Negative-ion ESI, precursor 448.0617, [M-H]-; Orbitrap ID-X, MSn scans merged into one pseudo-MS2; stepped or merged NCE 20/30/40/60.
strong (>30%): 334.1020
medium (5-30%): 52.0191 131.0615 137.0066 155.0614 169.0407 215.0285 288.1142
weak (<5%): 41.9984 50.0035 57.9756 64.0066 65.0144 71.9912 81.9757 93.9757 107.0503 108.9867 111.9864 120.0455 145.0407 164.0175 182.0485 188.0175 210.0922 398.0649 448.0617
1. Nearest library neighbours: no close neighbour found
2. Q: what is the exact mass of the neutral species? 449.0679
3. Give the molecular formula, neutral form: C20H17F2N3O3S2
4. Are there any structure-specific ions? 41.9984 = cyanate
5. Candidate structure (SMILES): Cc1ccc(-n2nc3c(c2NC(=O)c2ccccc2S(=O)(=O)C(F)F)CSC3)cc1
